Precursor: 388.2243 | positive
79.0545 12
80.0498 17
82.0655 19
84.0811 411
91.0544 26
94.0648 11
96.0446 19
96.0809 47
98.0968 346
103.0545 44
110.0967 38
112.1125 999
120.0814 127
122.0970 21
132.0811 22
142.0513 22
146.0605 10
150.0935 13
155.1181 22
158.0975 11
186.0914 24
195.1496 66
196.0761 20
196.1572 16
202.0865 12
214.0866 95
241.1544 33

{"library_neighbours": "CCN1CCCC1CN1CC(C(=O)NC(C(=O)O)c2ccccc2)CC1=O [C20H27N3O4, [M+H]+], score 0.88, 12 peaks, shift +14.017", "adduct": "[M+H]+", "neutral_mass": "387.2158", "formula": "C21H29N3O4", "fragments": "214.0866 C13H12NO2+; 120.0814 C8H10N+; 112.1125 C7H14N+; 98.0968 C6H12N+; 84.0811 C5H10N+", "smiles": "CCN1CCCC1CN1CC(C(=O)NC(Cc2ccccc2)C(=O)O)CC1=O", "instrument": "Bruker timsTOF Pro 2", "collision_energy": "60 eV", "ccs": "191.3"}
